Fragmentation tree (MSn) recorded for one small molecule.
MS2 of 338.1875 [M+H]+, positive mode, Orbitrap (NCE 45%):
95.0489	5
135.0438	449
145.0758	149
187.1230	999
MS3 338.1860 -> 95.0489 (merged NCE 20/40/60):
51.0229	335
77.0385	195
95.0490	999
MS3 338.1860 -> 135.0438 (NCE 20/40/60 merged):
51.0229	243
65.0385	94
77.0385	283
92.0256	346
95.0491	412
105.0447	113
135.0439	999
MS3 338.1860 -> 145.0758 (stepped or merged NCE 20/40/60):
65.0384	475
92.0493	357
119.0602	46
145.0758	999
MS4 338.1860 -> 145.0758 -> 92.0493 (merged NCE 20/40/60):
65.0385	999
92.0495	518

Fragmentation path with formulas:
C20H24N3O2+ -(C14H17N3O)-> C6H7O+
C20H24N3O2+ -(C12H17N3)-> C8H7O2+
C20H24N3O2+ -(C11H15NO2)-> C9H9N2+ -(C3H3N)-> C6H6N+
1. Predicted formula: C20H23N3O2
2. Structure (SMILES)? CCCn1c(CCNC(=O)c2ccccc2OC)nc2ccccc21
